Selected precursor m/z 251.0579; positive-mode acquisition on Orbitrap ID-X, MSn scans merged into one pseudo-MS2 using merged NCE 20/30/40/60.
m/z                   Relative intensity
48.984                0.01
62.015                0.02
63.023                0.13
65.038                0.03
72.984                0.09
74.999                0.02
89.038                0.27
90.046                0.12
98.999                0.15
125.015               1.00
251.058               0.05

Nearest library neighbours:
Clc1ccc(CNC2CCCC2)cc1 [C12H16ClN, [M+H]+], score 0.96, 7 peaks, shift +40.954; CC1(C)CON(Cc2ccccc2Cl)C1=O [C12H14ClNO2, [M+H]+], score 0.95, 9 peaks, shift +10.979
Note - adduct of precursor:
[M+H]+
Write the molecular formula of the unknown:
C12H11ClN2O2
Peak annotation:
125.015 C7H6Cl+; 90.046 C7H6+; 89.038 C7H5+
Which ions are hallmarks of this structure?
125.015 = chlorobenzyl
Annotated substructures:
carboxylic acid, benzene ring, pyrazole, aryl chloride
Can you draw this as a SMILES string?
Cc1nn(Cc2cccc(Cl)c2)cc1C(=O)O
